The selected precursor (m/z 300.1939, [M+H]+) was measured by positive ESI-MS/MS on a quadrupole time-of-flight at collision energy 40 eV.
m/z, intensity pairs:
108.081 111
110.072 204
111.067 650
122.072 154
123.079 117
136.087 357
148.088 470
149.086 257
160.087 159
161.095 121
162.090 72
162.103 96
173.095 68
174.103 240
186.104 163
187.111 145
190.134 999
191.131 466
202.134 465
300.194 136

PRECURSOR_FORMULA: C15H22N7+. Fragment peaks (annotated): 202.134 C12H16N3+, 191.131 C10H15N4+, 190.134 C11H16N3+, 148.088 C8H10N3+, 111.067 C4H7N4+. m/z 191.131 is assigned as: C10H15N4+. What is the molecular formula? C15H21N7. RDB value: 9. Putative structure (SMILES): C1(c2nc(C3CC3)n[nH]2)CN(c2ncnn2C)CC1C1CC1.
